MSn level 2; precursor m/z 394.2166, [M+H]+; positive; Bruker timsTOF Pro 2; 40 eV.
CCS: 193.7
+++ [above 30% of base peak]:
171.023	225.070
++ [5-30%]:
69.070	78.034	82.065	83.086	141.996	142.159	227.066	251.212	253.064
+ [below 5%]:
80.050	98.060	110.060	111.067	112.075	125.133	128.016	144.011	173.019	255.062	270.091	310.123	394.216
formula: C20H31N3O3S
smiles: CCC(C)(C)C1CCCN1C(=O)C1CCN(S(=O)(=O)c2cccnc2)CC1
